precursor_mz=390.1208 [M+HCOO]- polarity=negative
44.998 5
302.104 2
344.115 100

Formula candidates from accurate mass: C19H15N5O2 (+0.1 ppm), C11H16F5N5O2 (+0.5 ppm), C13H22F3NO4S (+1.3 ppm), C9H21FN5O6P (+3.6 ppm); 31 CHNOPSFCl formulas within 5 ppm
MolecularFormula: C19H15N5O2
Assign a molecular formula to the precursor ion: C20H16N5O4-
Main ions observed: 344.115 C19H14N5O2-
Present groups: amide; benzene ring; pyrazole
Compound: N-(3-{3-[3-(1H-PYRAZOL-5-YL)PHENYL]-1,2,4-OXADIAZOL-5-YL}PHENYL)ACETAMIDE
Molecular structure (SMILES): CC(=O)Nc1cccc(-c2nc(-c3cccc(-c4ccn[nH]4)c3)no2)c1
Which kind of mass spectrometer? Orbitrap ID-X
CE: NCE 20%
